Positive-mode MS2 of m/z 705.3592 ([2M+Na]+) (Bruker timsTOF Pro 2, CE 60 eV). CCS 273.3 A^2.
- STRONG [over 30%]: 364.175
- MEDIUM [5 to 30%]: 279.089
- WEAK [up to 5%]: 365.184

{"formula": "C18H23N5O2", "precursor_ion": "C36H46N10NaO4+", "fragments": "364.175 C18H23N5NaO2+", "groups": "amide, lactam, benzene ring", "smiles": "Cc1ccc(-c2nnc(NC(=O)C3CC(=O)N(CC(C)C)C3)[nH]2)cc1"}
